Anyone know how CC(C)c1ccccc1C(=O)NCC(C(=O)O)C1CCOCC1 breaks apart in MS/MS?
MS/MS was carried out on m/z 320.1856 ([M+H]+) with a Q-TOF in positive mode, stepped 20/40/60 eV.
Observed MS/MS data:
147.0810, int 100 "C10H11O+"
129.0704, int 83 "C10H9+"
128.0628, int 25 "C10H8+"
127.0551, int 11 "C10H7+"
91.0545, int 8 "C7H7+"
302.1744, int 3 "C18H24NO3+"
119.0861, int 3 "C9H11+"
132.0575, int 2 "C9H8O+"
